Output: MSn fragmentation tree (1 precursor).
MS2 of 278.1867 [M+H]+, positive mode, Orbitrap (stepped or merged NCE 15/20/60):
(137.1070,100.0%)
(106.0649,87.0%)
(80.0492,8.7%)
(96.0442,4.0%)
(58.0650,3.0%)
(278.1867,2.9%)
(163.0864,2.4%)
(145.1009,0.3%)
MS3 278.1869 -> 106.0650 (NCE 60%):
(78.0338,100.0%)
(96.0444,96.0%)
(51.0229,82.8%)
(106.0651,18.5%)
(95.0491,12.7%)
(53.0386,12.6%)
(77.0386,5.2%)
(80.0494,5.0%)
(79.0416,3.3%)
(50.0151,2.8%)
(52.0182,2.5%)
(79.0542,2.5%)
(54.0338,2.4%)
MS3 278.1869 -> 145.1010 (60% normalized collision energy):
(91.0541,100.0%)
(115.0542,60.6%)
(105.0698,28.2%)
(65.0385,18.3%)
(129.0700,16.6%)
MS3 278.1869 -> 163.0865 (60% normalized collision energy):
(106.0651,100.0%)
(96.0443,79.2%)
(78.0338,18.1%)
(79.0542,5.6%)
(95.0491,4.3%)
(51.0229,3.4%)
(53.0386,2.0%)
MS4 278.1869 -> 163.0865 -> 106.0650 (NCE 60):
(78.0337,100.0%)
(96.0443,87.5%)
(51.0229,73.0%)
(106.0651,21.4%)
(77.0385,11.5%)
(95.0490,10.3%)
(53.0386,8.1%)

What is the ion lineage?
C15H24N3O2+ -(C8H16N2O2)-> C7H8N+
C15H24N3O2+ -(C6H13NO)-> C9H11N2O+ -(C2H3NO)-> C7H8N+
FORMULA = C15H23N3O2
SMILES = CC(c1ccccn1)N(C)C(=O)NCC1CCOCC1
